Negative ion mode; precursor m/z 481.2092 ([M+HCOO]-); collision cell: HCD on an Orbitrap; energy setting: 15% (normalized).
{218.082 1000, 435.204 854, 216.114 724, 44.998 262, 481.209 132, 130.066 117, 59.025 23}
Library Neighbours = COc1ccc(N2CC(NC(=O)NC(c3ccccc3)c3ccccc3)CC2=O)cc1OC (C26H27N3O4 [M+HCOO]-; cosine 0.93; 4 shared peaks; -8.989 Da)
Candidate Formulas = C24H28N4O4 (-0.1 ppm), C12H28F4N10OS (+1.3 ppm), C17H30F6N4S (+3.3 ppm); 70 CHNOPSFCl formulas within 5 ppm
Formula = C24H28N4O4
Fragments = 435.204 C24H27N4O4-; 218.082 C12H12NO3-; 216.114 C12H14N3O-; 130.066 C9H8N-
Neutral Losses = CH2O2 (formic acid from the adduct) to 435.204
Smiles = COc1ccc(N2CC(NC(=O)NCCn3c(C)cc4ccccc43)CC2=O)cc1OC
